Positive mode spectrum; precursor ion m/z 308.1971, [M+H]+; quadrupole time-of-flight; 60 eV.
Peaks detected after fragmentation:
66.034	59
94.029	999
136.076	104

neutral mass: 307.1896
precursor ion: C16H26N3O3+
fragments: 136.076 C8H10NO+; 94.029 C5H4NO+; 66.034 C4H4N+
formula: C16H25N3O3
rdbe: 6
groups: amide, lactam, methoxy
smiles: CC(C)n1cccc1C(=O)N1CCCN(CCOC)C(=O)C1
